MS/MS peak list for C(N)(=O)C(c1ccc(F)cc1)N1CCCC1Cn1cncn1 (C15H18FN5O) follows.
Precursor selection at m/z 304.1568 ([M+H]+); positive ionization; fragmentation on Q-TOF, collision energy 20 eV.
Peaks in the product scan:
msms = [(84.0808,5),(112.0760,7),(124.0563,8),(152.0512,7),(153.1137,2),(190.1034,3),(205.1146,2),(221.0842,3),(235.1247,100),(259.1353,22),(304.1572,20)]
CCS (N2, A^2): 166.2
